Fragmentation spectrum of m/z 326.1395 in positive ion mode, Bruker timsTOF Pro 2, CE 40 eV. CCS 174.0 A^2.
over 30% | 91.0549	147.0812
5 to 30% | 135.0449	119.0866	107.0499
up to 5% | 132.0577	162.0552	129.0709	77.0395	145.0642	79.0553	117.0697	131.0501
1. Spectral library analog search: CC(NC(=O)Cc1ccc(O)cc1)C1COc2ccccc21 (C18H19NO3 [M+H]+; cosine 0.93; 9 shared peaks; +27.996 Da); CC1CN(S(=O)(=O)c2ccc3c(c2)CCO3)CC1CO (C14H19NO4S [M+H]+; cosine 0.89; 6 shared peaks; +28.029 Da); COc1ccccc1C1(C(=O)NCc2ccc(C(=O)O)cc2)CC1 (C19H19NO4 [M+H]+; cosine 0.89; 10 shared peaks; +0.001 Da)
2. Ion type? [M+H]+
3. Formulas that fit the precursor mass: C19H19NO4 (+2.5 ppm), C11H23N3O6S (+4.5 ppm), C17H16FN5O (-5.1 ppm), C20H20FNS (+6.7 ppm); 44 CHNOPSFCl formulas within 10 ppm
4. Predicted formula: C19H19NO4
5. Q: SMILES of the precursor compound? O=C(Cc1cccc(C(=O)O)c1)NC(C)C1COc2ccccc21
